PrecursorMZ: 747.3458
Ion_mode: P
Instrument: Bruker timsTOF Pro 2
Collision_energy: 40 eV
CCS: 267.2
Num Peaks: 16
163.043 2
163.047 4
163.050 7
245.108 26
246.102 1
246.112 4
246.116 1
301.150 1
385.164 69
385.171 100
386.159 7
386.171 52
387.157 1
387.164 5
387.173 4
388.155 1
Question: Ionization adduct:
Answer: [2M+Na]+
Question: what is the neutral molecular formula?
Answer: C18H26N4O2S
Question: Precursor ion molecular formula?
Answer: C36H52N8NaO4S2+
Question: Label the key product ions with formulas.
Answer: 245.108 C12H18N2NaS+; 163.050 C8H7N2O2+
Question: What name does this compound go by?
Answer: N-(1-methyl-5-oxopyrrolidin-3-yl)-4-(4,5,6,7-tetrahydro-1,3-benzothiazol-2-yl)piperidine-1-carboxamide
Question: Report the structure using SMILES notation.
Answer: CN1CC(NC(=O)N2CCC(c3nc4c(s3)CCCC4)CC2)CC1=O
